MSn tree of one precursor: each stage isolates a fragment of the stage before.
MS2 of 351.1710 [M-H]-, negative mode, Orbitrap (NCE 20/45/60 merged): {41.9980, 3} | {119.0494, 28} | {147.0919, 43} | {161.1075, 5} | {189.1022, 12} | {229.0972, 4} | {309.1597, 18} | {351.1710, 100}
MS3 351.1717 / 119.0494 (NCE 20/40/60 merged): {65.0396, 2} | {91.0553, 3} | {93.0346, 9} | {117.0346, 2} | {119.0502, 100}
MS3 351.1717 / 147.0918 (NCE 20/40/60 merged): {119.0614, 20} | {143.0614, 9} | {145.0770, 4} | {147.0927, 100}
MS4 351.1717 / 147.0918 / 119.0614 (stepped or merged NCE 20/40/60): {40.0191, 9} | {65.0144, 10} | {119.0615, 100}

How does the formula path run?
C21H23N2O3-, minus C13H16N2O2 gives C8H7O-
C21H23N2O3-, minus C12H12O3 gives C9H11N2-, minus C2H4 gives C7H7N2-
Q: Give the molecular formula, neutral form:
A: C21H24N2O3
Q: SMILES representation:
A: COc1ccc(CCC(=O)Nc2ccc3c(c2)N(C(C)=O)CCC3)cc1
